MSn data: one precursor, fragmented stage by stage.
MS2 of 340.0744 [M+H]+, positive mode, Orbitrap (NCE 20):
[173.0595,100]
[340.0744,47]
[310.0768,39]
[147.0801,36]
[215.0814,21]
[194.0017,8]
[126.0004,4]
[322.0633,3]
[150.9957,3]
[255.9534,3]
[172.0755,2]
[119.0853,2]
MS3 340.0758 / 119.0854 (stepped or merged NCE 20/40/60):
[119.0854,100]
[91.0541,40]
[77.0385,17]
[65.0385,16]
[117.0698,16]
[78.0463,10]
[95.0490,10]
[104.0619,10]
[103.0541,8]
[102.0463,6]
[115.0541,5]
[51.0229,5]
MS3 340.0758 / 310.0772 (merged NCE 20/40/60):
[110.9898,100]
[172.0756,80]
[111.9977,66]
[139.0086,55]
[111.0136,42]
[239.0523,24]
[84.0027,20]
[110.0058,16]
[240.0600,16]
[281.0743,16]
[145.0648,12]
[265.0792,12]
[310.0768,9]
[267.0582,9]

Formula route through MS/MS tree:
C17H14N3O3S+, minus C8H3N3O3S gives C9H11+
C17H14N3O3S+, minus NO gives C17H14N2O2S+
Which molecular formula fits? C17H13N3O3S
Structure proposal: Cc1ccc2c(C)c(C(=O)Nc3nonc3-c3cccs3)oc2c1
